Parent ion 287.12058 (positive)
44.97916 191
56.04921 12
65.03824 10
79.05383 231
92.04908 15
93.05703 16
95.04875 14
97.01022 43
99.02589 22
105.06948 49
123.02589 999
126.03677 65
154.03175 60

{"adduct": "[M+H-H2O]+", "candidate_formulas": "C16H20N2O2S (-2.2 ppm), C18H21ClO2 (+2.8 ppm), C16H17F5 (-3.9 ppm); 23 CHNOPSFCl formulas within 5 ppm", "formula": "C16H20N2O2S", "fragments": "126.03677 C6H8NS+, 123.02589 C7H7S+, 79.05383 C6H7+", "smiles": "O=C(NCCc1ccccc1)NCCC(O)c1ccsc1", "instrument": "Orbitrap ID-X", "collision_energy": "NCE 60"}
